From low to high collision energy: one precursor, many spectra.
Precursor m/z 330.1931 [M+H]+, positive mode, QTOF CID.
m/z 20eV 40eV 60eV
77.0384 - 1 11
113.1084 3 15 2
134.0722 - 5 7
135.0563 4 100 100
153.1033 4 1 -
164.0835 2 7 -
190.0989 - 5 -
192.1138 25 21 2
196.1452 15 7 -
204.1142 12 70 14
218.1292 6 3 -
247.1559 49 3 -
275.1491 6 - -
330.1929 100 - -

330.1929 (C17H24N5O2+) rules the low-energy spectrum, and 135.0563 (C7H7N2O+) rules the high-energy one.
1. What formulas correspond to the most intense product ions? 247.1559 C13H19N4O+, 204.1142 C11H14N3O+, 196.1452 C10H18N3O+, 192.1138 C10H14N3O+, 135.0563 C7H7N2O+, 113.1084 C6H13N2+
2. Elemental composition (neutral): C17H23N5O2
3. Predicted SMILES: C#CCNC(=O)CN1CCCN(C(=O)c2n[nH]c3c2CCC3)CC1
